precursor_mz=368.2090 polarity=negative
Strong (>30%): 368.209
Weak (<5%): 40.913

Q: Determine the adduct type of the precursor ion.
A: [M-H]-
Q: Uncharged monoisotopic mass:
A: 369.2165
Q: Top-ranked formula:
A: C20H27N5O2
Q: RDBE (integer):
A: 10
Q: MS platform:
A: Orbitrap ID-X
Q: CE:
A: NCE 20
